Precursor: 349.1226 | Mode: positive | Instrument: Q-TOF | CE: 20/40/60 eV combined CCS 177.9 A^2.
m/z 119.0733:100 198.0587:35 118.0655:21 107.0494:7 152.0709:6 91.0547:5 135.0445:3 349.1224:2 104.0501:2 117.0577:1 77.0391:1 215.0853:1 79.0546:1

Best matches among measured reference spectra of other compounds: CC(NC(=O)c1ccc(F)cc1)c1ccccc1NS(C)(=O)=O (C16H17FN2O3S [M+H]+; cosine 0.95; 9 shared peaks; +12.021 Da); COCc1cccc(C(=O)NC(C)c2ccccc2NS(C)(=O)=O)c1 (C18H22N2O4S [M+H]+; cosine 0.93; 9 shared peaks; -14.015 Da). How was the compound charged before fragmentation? [M+H]+. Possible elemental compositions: C14H21FN2O5S (-0.6 ppm), C17H20N2O4S (+2.7 ppm), C15H22FO6P (+4.4 ppm), C18H21FN2S2 (+6.6 ppm); 95 CHNOPSFCl formulas within 10 ppm. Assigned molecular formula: C17H20N2O4S. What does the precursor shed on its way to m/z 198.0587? C8H9NO2. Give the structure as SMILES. c1cccc(CC(=O)NC(C)c2ccccc2NS(C)(=O)=O)c1O.
